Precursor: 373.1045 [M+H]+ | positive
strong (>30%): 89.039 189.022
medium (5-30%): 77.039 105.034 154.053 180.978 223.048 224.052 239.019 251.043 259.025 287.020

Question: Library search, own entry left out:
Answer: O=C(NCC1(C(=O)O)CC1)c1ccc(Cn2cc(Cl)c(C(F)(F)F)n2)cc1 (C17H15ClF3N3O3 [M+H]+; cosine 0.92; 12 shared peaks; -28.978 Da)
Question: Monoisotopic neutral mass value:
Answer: 372.0965
Question: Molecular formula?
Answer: C16H16ClF3N4O
Question: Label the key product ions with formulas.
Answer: 287.020 C12H7ClF3N2O+, 239.019 C11H6ClF2N2+, 223.048 C11H6F3N2+, 189.022 C10H6ClN2+, 105.034 C7H5O+
Question: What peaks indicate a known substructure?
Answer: 105.034 = benzoyl
Question: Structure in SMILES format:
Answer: O=C(NC1CCNC1)c1ccc(Cn2cc(Cl)c(C(F)(F)F)n2)cc1
Question: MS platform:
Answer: Bruker timsTOF Pro 2
Question: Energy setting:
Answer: 60 eV
Question: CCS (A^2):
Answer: 197.2
